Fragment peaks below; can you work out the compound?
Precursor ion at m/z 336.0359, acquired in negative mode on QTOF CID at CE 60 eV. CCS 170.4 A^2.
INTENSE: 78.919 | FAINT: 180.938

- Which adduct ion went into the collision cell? [M-H]-
- Formula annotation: C14H16BrN3O2
- In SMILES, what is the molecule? O=C1CC2(NC(=O)c3cncc(Br)c3)CCCCC2N1
- What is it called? rac-N-[(3aR,7aS)-2-oxo-octahydro-1H-indol-3a-yl]-5-bromopyridine-3-carboxamide
